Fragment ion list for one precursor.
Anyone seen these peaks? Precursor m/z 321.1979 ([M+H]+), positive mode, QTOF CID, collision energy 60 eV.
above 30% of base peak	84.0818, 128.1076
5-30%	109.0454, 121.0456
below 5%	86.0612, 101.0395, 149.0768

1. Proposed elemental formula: C18H25FN2O2
2. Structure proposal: CC(C)(C(=O)NCC1(c2ccc(F)cc2)CC1)N1CCOCC1
